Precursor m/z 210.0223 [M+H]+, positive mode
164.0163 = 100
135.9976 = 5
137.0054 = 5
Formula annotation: C9H7NO3S. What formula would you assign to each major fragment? 164.0163 C8H6NOS+. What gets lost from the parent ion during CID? CH2O2 (formic acid (or H2O + CO)) to 164.0163. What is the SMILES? c1cccc2sn(CC(=O)O)c(=O)c12. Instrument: Orbitrap ID-X. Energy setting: NCE 30%.
